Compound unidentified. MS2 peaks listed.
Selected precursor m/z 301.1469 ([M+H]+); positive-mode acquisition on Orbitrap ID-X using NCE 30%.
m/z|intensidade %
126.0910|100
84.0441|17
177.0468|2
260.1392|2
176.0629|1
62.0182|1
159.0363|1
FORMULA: C13H18F2N4O2
GROUPS: amide; lactam; pyrazole
SMILES: CC(C)N1CC(NC(=O)c2cc(C(F)F)n(C)n2)CC1=O
